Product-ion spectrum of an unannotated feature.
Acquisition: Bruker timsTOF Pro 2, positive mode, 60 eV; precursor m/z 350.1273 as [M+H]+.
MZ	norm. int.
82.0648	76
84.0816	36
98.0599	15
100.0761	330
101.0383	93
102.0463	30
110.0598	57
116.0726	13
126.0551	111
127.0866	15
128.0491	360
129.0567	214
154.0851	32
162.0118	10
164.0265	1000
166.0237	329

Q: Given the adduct [M+H]+, what is the neutral mass? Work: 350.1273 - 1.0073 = 349.1200 Da.
Accurate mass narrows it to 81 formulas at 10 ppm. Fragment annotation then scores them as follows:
C17H20ClN3O3 +2.0 ppm, 100%
C15H19N5O3S -2.4 ppm, 100%
C16H20N3O4P +2.5 ppm, 99%
C15H16FN5O4 +4.0 ppm, 100%
NOTE: C17H20ClN3O3 and C15H19N5O3S tie on coverage -> reporting C17H20ClN3O3 (+2.0 ppm, RDBE 9)
With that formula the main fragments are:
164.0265 C9H7ClN+, loss of C8H14N2O3
128.0491 C9H6N+, loss of C8H15ClN2O3
126.0551 C6H8NO2+, loss of C11H13ClN2O
110.0598 C6H8NO+, loss of C11H13ClN2O2
101.0383 C8H5+, loss of C9H16ClN3O3
100.0761 C5H10NO+, loss of C12H11ClN2O2
82.0648 C5H8N+, loss of C12H13ClN2O3
Substructure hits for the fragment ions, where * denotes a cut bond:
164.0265 *Cn1ccc2cc(Cl)ccc21
128.0491 *Cn1ccc2cc(*)ccc21
100.0761 *N1CCCC(*)(O)C1
Verdict: NC(=O)C1(O)CCCN(C(=O)CCn2ccc3cc(Cl)ccc32)C1 (formula C17H20ClN3O3).
